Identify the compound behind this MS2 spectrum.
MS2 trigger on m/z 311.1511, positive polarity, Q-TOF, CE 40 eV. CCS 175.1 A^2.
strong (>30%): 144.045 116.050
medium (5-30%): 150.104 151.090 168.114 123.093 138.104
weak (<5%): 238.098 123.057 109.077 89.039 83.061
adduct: [M+H]+
formula: C17H18N4O2
smiles: Cn1ccnc1C1OCCC1NC(=O)c1cccc2cc[nH]c12
name: N-[(2S,3S)-2-(1-methyl-1H-imidazol-2-yl)oxolan-3-yl]-1H-indole-7-carboxamide
